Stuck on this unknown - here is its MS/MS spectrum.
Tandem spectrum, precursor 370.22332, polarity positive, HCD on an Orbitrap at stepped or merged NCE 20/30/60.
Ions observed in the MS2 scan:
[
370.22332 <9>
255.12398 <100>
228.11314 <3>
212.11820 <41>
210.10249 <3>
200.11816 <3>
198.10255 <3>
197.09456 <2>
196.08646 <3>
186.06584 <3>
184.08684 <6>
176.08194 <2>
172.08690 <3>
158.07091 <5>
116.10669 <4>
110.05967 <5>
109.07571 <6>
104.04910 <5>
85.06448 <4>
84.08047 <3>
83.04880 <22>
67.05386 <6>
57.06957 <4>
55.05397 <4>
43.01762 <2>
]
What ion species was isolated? [M+H]+. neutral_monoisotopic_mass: 369.2165. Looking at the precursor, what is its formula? C20H28N5O2+. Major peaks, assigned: 255.12398 C14H15N4O+; 212.11820 C13H14N3+; 184.08684 C11H10N3+; 158.07091 C9H8N3+; 110.05967 C6H8NO+; 109.07571 C6H9N2+; 83.04880 C5H7O+; 67.05386 C5H7+. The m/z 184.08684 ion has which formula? C11H10N3+. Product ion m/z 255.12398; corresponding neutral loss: C6H13NO. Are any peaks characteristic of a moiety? 57.06957 = butyl cation. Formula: C20H27N5O2. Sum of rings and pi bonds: 10. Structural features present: urea, benzene ring, piperidine. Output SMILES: C1CC(c2nc(-c3ccccc3)n[nH]2)CCN1C(=O)N(C)C1CCOCC1.
